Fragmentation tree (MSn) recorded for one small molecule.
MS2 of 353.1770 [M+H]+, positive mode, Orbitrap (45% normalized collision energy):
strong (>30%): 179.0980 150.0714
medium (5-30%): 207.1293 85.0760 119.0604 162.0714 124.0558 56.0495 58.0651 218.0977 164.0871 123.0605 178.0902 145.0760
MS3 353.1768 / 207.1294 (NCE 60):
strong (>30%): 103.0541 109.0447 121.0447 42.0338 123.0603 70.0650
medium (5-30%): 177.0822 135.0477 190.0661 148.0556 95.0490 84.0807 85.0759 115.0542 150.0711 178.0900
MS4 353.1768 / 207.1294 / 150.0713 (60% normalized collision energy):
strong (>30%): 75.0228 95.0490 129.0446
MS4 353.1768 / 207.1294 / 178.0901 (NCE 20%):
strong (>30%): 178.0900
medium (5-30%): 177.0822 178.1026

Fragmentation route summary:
C20H22FN4O+, minus C8H6N2O gives C12H16FN2+, minus C3H7N gives C9H9FN+
C20H22FN4O+, minus C8H6N2O gives C12H16FN2+, minus C2H5 gives C10H11FN2+
formula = C20H21FN4O
smiles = CC(C(=O)N1CCNC(c2cccc(F)c2)C1)n1cnc2ccccc21
